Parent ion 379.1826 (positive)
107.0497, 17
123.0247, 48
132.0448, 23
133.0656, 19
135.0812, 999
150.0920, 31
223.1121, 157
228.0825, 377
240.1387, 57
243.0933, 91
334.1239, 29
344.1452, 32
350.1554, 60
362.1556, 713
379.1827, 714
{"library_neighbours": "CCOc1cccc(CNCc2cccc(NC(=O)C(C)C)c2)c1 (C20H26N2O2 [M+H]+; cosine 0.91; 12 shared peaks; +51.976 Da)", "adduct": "[M+H]+", "candidate_formulas": "C23H23FN2O2 (+2.6 ppm), C15H24F6N2O2 (+3.0 ppm), C16H28FN2O5P (+8.8 ppm); 78 CHNOPSFCl formulas within 10 ppm", "formula": "C23H23FN2O2", "fragments": "362.1556 C23H21FNO2+; 243.0933 C14H12FN2O+; 240.1387 C16H18NO+; 228.0825 C14H11FNO+; 223.1121 C16H15O+; 123.0247 C7H4FO+", "neutral_losses": "H3N (ammonia) to 362.1556", "groups": "amide, secondary amine, benzene ring, aryl fluoride", "smiles": "CCOc1cccc(CNCc2cccc(NC(=O)c3ccc(F)cc3)c2)c1", "instrument": "Bruker timsTOF Pro 2", "collision_energy": "20 eV", "ccs": "202.4"}
